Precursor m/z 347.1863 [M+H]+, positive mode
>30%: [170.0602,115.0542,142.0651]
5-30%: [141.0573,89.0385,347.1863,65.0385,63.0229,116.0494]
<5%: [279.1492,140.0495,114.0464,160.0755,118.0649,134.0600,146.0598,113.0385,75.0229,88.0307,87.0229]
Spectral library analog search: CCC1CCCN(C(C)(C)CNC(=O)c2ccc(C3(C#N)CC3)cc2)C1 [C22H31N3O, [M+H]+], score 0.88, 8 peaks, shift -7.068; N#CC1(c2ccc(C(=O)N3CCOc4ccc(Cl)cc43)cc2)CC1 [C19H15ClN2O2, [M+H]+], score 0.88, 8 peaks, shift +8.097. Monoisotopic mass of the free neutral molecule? 346.1794. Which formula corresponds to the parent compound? C21H22N4O. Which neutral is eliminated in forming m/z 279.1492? C3H4N2. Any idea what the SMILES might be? O=C(c1ccc(-n2cccc2)cc1)N1C2CCC1CC(n1cccn1)C2. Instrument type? Orbitrap ID-X, MSn scans merged into one pseudo-MS2. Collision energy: NCE 20/30/40/60 merged.
